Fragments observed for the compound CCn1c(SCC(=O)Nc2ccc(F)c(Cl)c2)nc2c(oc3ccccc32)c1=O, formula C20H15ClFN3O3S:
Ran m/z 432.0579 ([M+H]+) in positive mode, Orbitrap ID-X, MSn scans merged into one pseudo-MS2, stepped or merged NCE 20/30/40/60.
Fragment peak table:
intense (>30%): 287.0486, 259.0172, 231.0223, 190.0498, 172.0393
moderate (5-30%): 201.9957, 116.0494, 89.0385
